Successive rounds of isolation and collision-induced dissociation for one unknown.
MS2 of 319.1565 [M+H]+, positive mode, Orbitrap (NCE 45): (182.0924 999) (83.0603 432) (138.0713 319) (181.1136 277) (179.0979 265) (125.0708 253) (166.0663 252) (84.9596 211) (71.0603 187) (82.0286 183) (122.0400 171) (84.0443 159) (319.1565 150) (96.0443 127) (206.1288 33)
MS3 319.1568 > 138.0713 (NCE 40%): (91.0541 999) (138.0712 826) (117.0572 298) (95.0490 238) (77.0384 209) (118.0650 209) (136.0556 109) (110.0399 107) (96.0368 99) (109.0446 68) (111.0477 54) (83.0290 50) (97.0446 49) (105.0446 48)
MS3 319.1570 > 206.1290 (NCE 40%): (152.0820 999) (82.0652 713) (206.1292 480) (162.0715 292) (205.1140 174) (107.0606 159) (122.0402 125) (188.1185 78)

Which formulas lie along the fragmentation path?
C16H20FN4O2+ -(C8H11N3O2)-> C8H9FN+
1. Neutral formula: C16H19FN4O2
2. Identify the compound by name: 6-[4-(2-fluorophenyl)piperazin-1-yl]-1,3-dimethyl-1,2,3,4-tetrahydropyrimidine-2,4-dione
3. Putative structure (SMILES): Cn1c(N2CCN(c3ccccc3F)CC2)cc(=O)n(C)c1=O
